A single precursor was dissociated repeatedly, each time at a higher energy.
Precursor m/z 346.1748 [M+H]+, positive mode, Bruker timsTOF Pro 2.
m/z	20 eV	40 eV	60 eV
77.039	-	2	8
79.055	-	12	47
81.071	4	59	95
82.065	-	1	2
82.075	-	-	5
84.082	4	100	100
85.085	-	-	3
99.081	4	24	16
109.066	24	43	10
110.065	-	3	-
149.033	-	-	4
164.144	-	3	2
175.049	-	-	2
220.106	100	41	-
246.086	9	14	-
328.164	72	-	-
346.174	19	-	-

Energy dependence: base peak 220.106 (C9H13F3N3+) at low CE -> 84.082 (C5H10N+) at high CE.
Question: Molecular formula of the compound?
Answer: C16H22F3N3O2
Question: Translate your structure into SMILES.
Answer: O=C(N1CCCC(n2ccc(C(F)(F)F)n2)C1)C1(O)CCCCC1
